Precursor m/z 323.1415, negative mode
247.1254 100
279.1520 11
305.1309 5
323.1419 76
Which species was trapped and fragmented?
[M-H]-
Write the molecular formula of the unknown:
C16H21FN2O4
Which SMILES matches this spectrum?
COCC1(C(=O)O)CCCN1CC(=O)NCc1ccc(F)cc1
Name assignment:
1-({[(4-fluorophenyl)methyl]carbamoyl}methyl)-2-(methoxymethyl)pyrrolidine-2-carboxylic acid
Instrument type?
Bruker timsTOF Pro 2
Collision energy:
20 eV
Collision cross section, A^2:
176.3
